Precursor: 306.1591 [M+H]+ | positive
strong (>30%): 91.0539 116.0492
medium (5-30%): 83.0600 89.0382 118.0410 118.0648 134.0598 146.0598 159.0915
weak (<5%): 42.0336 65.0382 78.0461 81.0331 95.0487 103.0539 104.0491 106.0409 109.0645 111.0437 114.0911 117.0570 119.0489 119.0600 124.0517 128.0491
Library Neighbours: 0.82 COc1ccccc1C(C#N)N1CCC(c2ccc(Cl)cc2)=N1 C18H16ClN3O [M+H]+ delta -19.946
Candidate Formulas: C11H23N5O3S (-1.1 ppm), C8H21F2N5O5 (+2.5 ppm), C19H19N3O (-3.2 ppm), C12H24N3O4P (+4.5 ppm), C13H24ClF4N (-5.0 ppm); 11 CHNOPSFCl formulas within 5 ppm
Formula: C19H19N3O
Precursor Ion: C19H20N3O+
Diagnostic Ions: 91.0539 = benzyl/tropylium
Smiles: COc1ccccc1C(C#N)N1N=C(C)CC1c1ccccc1
Name: (2-methoxyphenyl)(3-methyl-5-phenyl-4,5-dihydro-1H-pyrazol-1-yl)acetonitrile
Instrument: Orbitrap ID-X
Collision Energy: NCE 60%
